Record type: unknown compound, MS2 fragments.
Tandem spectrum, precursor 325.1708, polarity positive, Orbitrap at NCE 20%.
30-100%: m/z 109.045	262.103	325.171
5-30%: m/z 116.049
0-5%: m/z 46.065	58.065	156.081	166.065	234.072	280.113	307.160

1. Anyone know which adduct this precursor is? [M+H]+
2. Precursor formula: C20H22FN2O+
3. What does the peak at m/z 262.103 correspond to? C18H13FN+
4. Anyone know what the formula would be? C20H21FN2O
5. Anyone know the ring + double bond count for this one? 11
6. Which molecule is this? Escitalopram
7. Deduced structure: C(#N)c1ccc2c(c1)COC2(CCCN(C)C)c1ccc(F)cc1
